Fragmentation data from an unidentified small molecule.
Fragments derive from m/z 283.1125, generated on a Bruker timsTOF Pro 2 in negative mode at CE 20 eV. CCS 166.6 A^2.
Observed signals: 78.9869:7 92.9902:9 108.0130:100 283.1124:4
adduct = [M-H]-
formula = C13H20N2O3S
smiles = CCCC(NC(=O)CS(=O)(=O)NC)c1ccccc1
